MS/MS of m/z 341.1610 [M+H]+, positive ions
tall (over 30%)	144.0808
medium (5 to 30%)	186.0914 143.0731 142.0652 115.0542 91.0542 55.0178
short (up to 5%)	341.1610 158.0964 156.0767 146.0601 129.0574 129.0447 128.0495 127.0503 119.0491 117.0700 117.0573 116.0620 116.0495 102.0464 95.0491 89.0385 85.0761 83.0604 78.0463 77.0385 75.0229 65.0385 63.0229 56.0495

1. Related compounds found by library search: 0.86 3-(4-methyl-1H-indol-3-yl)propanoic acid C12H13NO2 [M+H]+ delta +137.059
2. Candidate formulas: C18H20N4O3 (+0.5 ppm), C11H26ClN6O2P (-1.8 ppm), C12H26Cl2N6O (-2.3 ppm); 25 CHNOPSFCl formulas within 5 ppm
3. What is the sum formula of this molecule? C18H20N4O3
4. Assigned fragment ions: 186.0914 C12H12NO+, 144.0808 C10H10N+, 143.0731 C10H9N+, 115.0542 C9H7+, 55.0178 C3H3O+
5. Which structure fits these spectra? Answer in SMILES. Cc1ccc2[nH]cc(CCC(=O)N3CCN4C(=O)NC(=O)C4C3)c2c1
6. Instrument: Orbitrap ID-X, MSn scans merged into one pseudo-MS2
7. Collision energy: stepped or merged NCE 20/30/40/60
